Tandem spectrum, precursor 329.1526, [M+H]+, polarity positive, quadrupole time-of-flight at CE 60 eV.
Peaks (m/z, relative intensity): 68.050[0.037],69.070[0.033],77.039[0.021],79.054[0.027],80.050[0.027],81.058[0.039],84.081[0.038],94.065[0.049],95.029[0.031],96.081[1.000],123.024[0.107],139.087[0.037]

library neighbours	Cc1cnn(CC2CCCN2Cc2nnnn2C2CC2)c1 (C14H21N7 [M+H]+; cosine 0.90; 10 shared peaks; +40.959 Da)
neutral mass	328.1448
candidate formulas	C16H17FN6O (+1.6 ppm), C12H25FN2O5S (-4.6 ppm), C15H21FN2O5 (+5.7 ppm); 50 CHNOPSFCl formulas within 10 ppm
formula	C16H17FN6O
fragments	96.081 C6H10N+; 94.065 C6H8N+; 84.081 C5H10N+; 69.070 C5H9+; 68.050 C4H6N+
groups	tertiary amine; benzene ring; pyrrolidine; aryl fluoride
smiles	c1(F)ccc(-c2nnc(CN3CCCC3Cn3cncn3)o2)cc1
name	2-(4-fluorophenyl)-5-({2-[(1H-1,2,4-triazol-1-yl)methyl]pyrrolidin-1-yl}methyl)-1,3,4-oxadiazole
